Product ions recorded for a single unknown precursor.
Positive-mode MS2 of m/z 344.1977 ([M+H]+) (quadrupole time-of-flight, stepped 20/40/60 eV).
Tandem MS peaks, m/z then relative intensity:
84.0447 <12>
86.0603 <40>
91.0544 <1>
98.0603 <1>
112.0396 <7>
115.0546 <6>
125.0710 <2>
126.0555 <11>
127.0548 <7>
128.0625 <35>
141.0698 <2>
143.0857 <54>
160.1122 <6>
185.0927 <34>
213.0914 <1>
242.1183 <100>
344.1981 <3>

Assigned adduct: [M+H]+. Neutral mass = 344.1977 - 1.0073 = 343.1904 Da.
10 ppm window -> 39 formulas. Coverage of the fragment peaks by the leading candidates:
C10H27FN7O3P +2.1 ppm, 70%
C19H25N3O3 +2.4 ppm, 97%
C13H26N7O2P +5.4 ppm, 84%
C12H22FN9O2 +6.9 ppm, 87%
Consensus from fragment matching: C19H25N3O3 (+2.4 ppm error, RDBE 9).
Fragment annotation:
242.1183 C15H16NO2+, loss of C4H10N2O
185.0927 C8H13N2O3+, loss of C11H13N
143.0857 C11H11+, loss of C8H15N3O3
128.0625 C10H8+, loss of C9H18N3O3
86.0603 C4H8NO+, loss of C15H18N2O2
The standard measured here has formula C19H25N3O3 and structure CC(=O)NCCNC(=O)CCC(=O)N1CC=C(c2ccccc2)CC1.
